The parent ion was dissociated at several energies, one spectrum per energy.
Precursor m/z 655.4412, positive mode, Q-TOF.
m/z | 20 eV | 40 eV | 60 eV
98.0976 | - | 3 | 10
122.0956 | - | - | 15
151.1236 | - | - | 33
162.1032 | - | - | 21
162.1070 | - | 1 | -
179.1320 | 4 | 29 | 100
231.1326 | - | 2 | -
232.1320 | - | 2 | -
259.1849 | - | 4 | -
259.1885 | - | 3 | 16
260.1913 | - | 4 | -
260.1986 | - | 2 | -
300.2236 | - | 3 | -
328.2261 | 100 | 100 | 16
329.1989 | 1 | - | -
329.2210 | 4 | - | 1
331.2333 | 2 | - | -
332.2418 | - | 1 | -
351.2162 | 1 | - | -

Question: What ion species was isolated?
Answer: [2M+H]+
Question: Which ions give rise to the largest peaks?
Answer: 328.2261 C17H26N7+; 162.1032 C9H12N3+
Question: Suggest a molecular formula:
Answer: C17H25N7
Question: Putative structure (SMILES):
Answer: c1cn(CC2CCCCN2Cc2nnc(C3CC3)n2C2CC2)nn1
